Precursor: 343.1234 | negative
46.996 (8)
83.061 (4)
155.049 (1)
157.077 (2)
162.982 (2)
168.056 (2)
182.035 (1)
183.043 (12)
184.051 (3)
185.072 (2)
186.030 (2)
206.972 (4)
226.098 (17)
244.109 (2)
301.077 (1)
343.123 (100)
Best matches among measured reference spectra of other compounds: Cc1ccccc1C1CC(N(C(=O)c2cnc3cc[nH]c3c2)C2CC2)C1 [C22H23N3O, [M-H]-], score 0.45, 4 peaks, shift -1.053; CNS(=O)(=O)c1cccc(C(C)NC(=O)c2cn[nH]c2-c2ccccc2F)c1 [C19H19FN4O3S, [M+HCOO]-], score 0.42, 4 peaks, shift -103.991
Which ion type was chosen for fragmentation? [M-H]-
Possible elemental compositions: C17H20N4O2S (-0.1 ppm), C9H22ClFN8OS (-0.9 ppm), C14H21FN4O3S (-3.4 ppm), C12H20F4N4OS (+3.7 ppm), C14H26F2O3S2 (+4.5 ppm); 35 CHNOPSFCl formulas within 5 ppm
What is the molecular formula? C17H20N4O2S
Structure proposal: CSCCNC(=O)c1cc(-c2ccco2)nc2c1cnn2C(C)C
Which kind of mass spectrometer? Orbitrap ID-X
Collision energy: stepped or merged NCE 20/45/60
